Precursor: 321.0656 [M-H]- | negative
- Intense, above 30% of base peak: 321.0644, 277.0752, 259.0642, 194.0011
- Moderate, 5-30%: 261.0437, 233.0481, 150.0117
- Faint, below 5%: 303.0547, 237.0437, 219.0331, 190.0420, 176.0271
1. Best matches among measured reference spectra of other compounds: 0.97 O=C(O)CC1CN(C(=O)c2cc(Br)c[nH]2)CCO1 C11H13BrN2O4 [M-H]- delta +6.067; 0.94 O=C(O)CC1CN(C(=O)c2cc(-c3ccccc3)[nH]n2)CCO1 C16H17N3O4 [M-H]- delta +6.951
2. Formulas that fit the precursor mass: C9H19FO9S (-1.6 ppm), C15H15ClN2O4 (+2.6 ppm), C18H11FN2O3 (-7.7 ppm), C10H13ClF2N6O2 (-8.6 ppm), C8H11F5N4O4 (+8.8 ppm); 88 CHNOPSFCl formulas within 10 ppm
3. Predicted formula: C15H15ClN2O4
4. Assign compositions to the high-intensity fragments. 277.0752 C14H14ClN2O2-; 261.0437 C13H10ClN2O2-; 259.0642 C14H12ClN2O-; 233.0481 C12H10ClN2O-; 150.0117 C8H5ClN-
5. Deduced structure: O=C(O)CC1CN(C(=O)c2cc3cc(Cl)ccc3[nH]2)CCO1
6. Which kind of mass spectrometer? Bruker timsTOF Pro 2
7. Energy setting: 20 eV
8. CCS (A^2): 171.3
